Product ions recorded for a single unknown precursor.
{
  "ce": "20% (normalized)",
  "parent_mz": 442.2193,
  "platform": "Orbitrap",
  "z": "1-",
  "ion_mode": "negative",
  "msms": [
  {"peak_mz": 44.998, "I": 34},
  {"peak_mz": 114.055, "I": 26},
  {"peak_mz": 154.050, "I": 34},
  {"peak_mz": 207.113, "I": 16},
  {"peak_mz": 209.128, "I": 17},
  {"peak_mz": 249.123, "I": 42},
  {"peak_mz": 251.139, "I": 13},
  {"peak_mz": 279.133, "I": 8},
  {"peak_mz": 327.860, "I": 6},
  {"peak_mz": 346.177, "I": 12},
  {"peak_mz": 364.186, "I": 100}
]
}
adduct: [M+HCOO]-
formula: C19H31N3O6
smiles: C(C)CNC(=O)C1OC1C(=O)NC(C(=O)N1CCCC1C(=O)OC)C(C)CC
